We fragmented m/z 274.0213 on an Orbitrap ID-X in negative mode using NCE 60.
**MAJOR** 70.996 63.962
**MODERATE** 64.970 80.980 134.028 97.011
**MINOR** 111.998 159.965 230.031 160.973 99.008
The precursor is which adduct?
[M-H]-
Which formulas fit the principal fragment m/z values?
134.028 C4H8NO2S-, 97.011 C5H5S-, 80.980 C4HS-, 64.970 HO2S-, 63.962 O2S-
What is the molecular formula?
C10H13NO4S2
Functional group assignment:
carboxylic acid, sulfonamide, pyrrolidine, thiophene
What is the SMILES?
Cc1cc(S(=O)(=O)N2CCCC2)sc1C(=O)O
